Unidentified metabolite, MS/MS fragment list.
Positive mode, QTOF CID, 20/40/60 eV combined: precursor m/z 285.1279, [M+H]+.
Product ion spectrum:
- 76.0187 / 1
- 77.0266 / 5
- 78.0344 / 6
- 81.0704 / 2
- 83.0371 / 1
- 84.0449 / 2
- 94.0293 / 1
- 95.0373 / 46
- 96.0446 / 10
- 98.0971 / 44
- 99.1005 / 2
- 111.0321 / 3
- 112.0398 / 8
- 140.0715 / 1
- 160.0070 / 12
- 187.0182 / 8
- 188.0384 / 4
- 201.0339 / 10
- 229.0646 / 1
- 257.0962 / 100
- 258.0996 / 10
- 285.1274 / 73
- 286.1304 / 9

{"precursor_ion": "C13H21N2O3S+", "neutral_losses": "C2H4 (ethylene) to 257.0962", "formula": "C13H20N2O3S", "groups": "sulfonamide, pyridine", "smiles": "C(C(=C)C)N(CC)S(=O)(=O)c1ccc(OCC)nc1"}
